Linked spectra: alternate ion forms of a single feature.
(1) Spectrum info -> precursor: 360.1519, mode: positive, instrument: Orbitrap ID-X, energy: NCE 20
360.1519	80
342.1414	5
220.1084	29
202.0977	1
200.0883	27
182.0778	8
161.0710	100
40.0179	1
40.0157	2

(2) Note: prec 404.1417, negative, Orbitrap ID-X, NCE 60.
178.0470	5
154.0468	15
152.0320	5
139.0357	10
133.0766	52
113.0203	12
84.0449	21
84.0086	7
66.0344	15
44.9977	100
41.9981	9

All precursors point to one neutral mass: 359.1446 from 360.1519 as [M+H]+; 359.1435 from 404.1417 as [M+HCOO]-.
- Chemical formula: C19H19F2N3O2
- Major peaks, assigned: from the [M+HCOO]- precursor, 154.0468 C8H6F2N-; 133.0766 C8H9N2-; 113.0203 C6H3F2-; 84.0449 C4H6NO-; 66.0344 C4H4N-
- Write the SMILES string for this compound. C(=O)(Nc1ccc2c(n1)CCC2)N1CC(O)CC1c1ccc(F)c(F)c1
